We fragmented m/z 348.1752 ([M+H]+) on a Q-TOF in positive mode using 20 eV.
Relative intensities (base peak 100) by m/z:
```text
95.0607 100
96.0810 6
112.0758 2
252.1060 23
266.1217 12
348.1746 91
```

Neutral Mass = 347.1667
Precursor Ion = C18H26N3O2S+
Fragments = 266.1217 C14H20NO2S+; 252.1060 C13H18NO2S+; 96.0810 C6H10N+; 95.0607 C5H7N2+
Formula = C18H25N3O2S
Rdbe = 8
Groups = secondary amine; benzene ring; pyrazole
Smiles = Cc1ccc(S(=O)(=O)C2CCCCC2NCc2ccnn2C)cc1
Name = N-[(1-methyl-1H-pyrazol-5-yl)methyl]-2-(4-methylbenzenesulfonyl)cyclohexan-1-amine
